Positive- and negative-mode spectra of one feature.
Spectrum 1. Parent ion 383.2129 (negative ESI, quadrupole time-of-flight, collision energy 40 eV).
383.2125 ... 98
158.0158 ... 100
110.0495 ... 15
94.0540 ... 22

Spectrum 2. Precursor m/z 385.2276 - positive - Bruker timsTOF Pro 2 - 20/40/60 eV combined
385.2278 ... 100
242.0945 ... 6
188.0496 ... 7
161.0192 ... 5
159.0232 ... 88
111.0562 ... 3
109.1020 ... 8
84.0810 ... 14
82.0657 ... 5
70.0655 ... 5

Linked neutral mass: 384.2202 from 383.2129 as [M-H]-, 384.2203 from 385.2276 as [M+H]+
Formula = C18H32N4O3S
Fragments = from the [M+H]+ precursor, 242.0945 C10H16N3O2S+, 109.1020 C8H13+, 84.0810 C5H10N+, 82.0657 C5H8N+, 70.0655 C4H8N+
Smiles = c1(C)[nH]nc(C)c1S(=O)(=O)N1CCC(NCC2CCOC2C(C)C)CC1
